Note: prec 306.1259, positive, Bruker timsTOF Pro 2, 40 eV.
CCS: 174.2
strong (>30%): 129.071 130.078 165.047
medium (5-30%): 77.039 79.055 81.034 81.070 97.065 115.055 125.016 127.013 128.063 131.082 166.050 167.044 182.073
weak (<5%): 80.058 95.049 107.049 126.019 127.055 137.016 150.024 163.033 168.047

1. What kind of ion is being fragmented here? [M+H]+
2. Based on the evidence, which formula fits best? C17H20ClNO2
3. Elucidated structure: O=C(NC(c1ccc(Cl)cc1)C1CC1)C1CC2CCC1O2
